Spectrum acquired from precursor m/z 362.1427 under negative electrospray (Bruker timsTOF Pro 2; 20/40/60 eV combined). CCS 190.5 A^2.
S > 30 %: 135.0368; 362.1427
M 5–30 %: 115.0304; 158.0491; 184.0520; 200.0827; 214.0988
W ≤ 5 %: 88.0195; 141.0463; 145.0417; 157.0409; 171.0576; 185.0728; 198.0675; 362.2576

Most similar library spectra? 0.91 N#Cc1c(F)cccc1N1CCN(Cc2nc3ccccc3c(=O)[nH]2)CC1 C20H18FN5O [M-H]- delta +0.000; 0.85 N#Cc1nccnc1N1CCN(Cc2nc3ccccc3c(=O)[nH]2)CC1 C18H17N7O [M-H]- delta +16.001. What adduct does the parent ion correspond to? [M-H]-. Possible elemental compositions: C20H18FN5O (+1.2 ppm), C16H23F2NO6 (+1.7 ppm), C16H26FNO5S (-4.4 ppm), C11H22ClN9O3 (-9.5 ppm); 71 CHNOPSFCl formulas within 10 ppm. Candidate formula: C20H18FN5O. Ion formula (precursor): C20H17FN5O-. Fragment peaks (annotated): 214.0988 C12H12N3O-; 200.0827 C11H10N3O-; 184.0520 C10H6N3O-; 135.0368 C7H4FN2-; 115.0304 C7H3N2-. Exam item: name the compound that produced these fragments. 3-fluoro-4-{4-[(4-oxo-3,4-dihydroquinazolin-2-yl)methyl]piperazin-1-yl}benzonitrile. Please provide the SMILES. N#Cc1ccc(N2CCN(Cc3nc4ccccc4c(=O)[nH]3)CC2)c(F)c1.
